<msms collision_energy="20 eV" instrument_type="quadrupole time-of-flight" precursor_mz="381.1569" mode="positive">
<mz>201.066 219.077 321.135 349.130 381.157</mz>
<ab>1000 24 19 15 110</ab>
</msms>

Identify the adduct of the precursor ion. [M+H]+. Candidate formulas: C19H28Cl2F2O (+2.9 ppm), C20H20N4O4 (+3.1 ppm), C16H25FO9 (+3.6 ppm), C20H28O3S2 (+4.3 ppm); 106 CHNOPSFCl formulas within 10 ppm. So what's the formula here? C20H20N4O4. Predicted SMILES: COC(=O)N(C)c1ccc(NC(=O)c2ccn(-c3cccc(OC)c3)n2)cc1.
